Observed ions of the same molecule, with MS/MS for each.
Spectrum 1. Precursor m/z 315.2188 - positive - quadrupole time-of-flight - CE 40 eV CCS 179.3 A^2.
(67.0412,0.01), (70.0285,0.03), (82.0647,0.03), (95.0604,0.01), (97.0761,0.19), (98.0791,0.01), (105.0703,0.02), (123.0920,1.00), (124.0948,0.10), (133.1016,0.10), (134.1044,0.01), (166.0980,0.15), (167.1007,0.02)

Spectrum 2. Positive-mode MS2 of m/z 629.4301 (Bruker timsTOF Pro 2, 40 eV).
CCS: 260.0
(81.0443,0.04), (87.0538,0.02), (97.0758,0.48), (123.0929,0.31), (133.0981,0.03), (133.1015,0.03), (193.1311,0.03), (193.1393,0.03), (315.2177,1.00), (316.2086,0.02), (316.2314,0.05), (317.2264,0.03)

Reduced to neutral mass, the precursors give 314.2115 from 315.2188 as [M+H]+; 314.2114 from 629.4301 as [2M+H]+.
FORMULA: C18H26N4O
FRAGMENTS: from the [2M+H]+ precursor, 315.2177 C18H27N4O+, 123.0929 C7H11N2+, 97.0758 C5H9N2+, 81.0443 C4H5N2+
SMILES: Cc1cc(C)cc(C(C)NC(=O)NC(C)c2cn(C)nc2C)c1
